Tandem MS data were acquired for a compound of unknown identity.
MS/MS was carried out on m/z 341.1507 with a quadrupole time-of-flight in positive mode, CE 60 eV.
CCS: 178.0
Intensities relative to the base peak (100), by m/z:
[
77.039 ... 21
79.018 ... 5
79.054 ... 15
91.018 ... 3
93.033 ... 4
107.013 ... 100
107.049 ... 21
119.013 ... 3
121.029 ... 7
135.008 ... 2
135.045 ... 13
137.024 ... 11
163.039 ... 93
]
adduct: [M+H]+
formula: C19H20N2O4
smiles: O=C(Nc1ccccc1N1CCOCC1)c1cccc2c1OCCO2
name: N-[2-(morpholin-4-yl)phenyl]-2,3-dihydro-1,4-benzodioxine-5-carboxamide
